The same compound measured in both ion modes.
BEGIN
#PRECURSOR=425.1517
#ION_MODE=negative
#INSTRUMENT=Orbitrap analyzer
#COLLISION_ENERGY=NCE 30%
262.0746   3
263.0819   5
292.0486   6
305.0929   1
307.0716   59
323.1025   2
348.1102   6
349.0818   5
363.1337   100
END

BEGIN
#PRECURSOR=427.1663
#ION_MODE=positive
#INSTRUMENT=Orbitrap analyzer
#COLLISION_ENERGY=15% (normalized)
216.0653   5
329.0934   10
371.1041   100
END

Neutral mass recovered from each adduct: 426.1590 from 425.1517 as [M-H]-; 426.1590 from 427.1663 as [M+H]+.
1. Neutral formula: C23H23FN2O5
2. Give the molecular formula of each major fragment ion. from the [M-H]- precursor, 363.1337 C21H19N2O4-, 349.0818 C19H13N2O5-, 348.1102 C20H16N2O4-, 307.0716 C17H11N2O4-, 263.0819 C16H11N2O2-
3. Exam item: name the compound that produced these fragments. CBP/p300-IN-1
4. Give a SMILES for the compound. COc1ccc2c(c1)c(C(=O)Nc1cc(C(=O)OC(C)(C)C)ccc1F)cn2C(C)=O
